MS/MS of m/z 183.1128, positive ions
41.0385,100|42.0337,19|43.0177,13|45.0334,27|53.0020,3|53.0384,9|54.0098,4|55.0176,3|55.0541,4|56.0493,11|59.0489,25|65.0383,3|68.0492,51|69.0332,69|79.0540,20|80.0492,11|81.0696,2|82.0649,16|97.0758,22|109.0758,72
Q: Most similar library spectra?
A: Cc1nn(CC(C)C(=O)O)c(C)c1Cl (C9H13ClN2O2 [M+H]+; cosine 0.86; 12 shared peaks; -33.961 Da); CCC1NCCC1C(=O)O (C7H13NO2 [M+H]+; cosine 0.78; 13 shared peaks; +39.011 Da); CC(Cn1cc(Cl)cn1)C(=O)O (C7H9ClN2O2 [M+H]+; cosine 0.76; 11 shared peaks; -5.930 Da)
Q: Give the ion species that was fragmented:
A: [M+H]+
Q: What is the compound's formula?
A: C9H14N2O2
Q: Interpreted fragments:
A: 109.0758 C6H9N2+; 69.0332 C4H5O+; 41.0385 C3H5+
Q: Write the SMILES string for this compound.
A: Cc1cc(C)n(CC(C)C(=O)O)n1
Q: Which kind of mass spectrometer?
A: Orbitrap ID-X
Q: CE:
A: 60% (normalized)
